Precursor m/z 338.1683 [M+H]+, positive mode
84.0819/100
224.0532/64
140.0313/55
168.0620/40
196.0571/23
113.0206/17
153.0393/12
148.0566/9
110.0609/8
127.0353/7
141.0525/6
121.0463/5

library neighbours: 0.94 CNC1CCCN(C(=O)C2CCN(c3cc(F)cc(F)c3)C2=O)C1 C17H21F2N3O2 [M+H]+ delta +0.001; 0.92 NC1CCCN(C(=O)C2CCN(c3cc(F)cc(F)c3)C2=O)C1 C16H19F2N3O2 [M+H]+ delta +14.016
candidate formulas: C20H23N3S (-0.7 ppm), C17H21F2N3O2 (+2.5 ppm), C23H19N3 (+9.3 ppm); 36 CHNOPSFCl formulas within 10 ppm
formula: C17H21F2N3O2
fragments: 224.0532 C11H8F2NO2+; 140.0313 C7H4F2N+; 84.0819 C5H10N+
smiles: CNC1CCCN(C(=O)C2CCN(c3ccc(F)c(F)c3)C2=O)C1
name: 1-(3,4-difluorophenyl)-3-[3-(methylamino)piperidine-1-carbonyl]pyrrolidin-2-one
instrument: Bruker timsTOF Pro 2
collision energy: 60 eV
ccs: 178.4
